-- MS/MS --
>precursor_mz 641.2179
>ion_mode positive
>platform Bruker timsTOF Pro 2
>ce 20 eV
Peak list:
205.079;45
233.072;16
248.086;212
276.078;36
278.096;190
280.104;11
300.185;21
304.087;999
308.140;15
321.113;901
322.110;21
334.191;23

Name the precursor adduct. [2M+H]+. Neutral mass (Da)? 320.1055. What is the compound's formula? C13H16N6O2S. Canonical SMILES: C(=O)(Cn1cnnn1)Nc1sc2c(c1C(N)=O)CCC(C)C2.
